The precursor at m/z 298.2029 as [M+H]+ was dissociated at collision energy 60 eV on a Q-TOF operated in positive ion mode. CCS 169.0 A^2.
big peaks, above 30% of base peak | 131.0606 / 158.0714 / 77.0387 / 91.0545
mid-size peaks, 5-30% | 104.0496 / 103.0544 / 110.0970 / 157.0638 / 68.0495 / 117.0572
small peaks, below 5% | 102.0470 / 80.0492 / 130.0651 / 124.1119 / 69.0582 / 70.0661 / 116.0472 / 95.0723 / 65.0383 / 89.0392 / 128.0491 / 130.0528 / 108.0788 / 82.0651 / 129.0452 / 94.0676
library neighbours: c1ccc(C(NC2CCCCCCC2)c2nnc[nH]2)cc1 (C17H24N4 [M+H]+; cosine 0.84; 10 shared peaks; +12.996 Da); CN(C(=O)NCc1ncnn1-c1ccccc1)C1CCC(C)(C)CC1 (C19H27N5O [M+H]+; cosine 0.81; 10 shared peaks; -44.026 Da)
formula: C17H23N5
groups: secondary amine, tertiary amine, benzene ring, pyrrolidine
smiles: C1CC1N1CCC(CNC(c2ccccc2)c2nnc[nH]2)C1
